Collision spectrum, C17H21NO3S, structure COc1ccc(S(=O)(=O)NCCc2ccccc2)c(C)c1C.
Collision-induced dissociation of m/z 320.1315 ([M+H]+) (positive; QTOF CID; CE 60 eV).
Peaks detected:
65.0386 10
77.0386 100 C6H5+
79.0542 72 C6H7+
91.0542 95 C7H7+
103.0543 47 C8H7+
105.0338 35
105.0702 70 C8H9+
107.0863 2 C8H11+
115.0542 21 C9H7+
119.0492 11 C8H7O+
120.0571 19 C8H8O+
CCS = 169.8
